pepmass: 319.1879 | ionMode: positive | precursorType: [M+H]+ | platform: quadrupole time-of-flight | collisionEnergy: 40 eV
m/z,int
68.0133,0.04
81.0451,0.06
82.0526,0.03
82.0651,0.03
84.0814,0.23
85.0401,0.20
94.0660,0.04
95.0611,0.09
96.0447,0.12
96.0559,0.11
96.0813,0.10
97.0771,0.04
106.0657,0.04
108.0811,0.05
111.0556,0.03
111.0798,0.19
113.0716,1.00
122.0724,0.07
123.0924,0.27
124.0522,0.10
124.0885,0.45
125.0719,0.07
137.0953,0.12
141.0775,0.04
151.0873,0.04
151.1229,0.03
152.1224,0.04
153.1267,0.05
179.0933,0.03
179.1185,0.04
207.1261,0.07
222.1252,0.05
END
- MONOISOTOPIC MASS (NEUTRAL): 318.1804
- Formula, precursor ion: C15H23N6O2+
- MS2 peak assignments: 124.0885 C6H10N3+; 123.0924 C7H11N2+; 113.0716 C5H9N2O+
- Fragment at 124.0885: C6H10N3+
- Determine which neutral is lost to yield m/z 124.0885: C9H13N3O2
- Anyone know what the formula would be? C15H22N6O2
- Total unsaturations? 8
- Notes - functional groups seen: amide; pyrazole
- Canonical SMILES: c1nnn(CC)c1C(=O)NC1CCCC1Oc1cnn(CC)c1
- Can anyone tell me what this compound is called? 1-ethyl-N-[(1S,2R)-2-[(1-ethyl-1H-pyrazol-4-yl)oxy]cyclopentyl]-1H-1,2,3-triazole-5-carboxamide
